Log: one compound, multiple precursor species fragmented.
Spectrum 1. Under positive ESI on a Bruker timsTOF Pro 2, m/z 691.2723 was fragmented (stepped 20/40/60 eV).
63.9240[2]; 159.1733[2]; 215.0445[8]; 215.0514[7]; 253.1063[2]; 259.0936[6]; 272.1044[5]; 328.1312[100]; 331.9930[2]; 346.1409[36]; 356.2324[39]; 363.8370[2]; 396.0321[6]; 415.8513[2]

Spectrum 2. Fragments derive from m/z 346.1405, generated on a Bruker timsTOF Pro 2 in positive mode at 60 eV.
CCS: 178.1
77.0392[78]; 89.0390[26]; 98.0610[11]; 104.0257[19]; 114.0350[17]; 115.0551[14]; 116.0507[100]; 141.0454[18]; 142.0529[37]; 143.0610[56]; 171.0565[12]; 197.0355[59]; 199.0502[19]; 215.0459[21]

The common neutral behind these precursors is 345.1325 from 691.2723 as [2M+H]+; 345.1332 from 346.1405 as [M+H]+.
Provide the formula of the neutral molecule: C17H19N3O5. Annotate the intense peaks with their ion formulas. from the [2M+H]+ precursor, 346.1409 C17H20N3O5+; 328.1312 C17H18N3O4+; 272.1044 C14H14N3O3+; 215.0445 C11H7N2O3+. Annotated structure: COCC1CN(C(=O)c2cc(C(=O)O)nn2-c2ccccc2)CCO1.
